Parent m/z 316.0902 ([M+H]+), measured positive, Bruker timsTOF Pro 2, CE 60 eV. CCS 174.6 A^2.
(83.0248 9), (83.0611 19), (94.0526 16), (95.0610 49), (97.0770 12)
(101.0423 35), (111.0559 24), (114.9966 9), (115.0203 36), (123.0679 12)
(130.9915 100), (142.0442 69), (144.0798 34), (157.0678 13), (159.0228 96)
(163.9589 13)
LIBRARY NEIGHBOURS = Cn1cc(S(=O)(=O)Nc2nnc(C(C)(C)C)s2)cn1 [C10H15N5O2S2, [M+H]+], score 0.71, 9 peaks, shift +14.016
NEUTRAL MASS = 315.0824
FORMULA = C11H17N5O2S2
FRAGMENTS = 159.0228 C5H7N2O2S+, 142.0442 C5H8N3S+, 130.9915 C3H3N2O2S+
GROUPS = sulfonamide; pyrazole
SMILES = CCn1cc(S(=O)(=O)Nc2nnc(C(C)(C)C)s2)cn1
